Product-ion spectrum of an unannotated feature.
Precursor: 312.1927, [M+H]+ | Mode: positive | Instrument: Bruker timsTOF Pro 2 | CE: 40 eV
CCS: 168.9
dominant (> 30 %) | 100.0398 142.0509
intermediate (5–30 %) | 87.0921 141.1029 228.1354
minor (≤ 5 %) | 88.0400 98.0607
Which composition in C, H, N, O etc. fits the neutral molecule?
C15H25N3O4
What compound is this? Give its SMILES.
CC(C)(C)C(=O)N1CCN(C(=O)CCN2CCOC2=O)CC1
Name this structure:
3-{3-[4-(2,2-dimethylpropanoyl)piperazin-1-yl]-3-oxopropyl}-1,3-oxazolidin-2-one
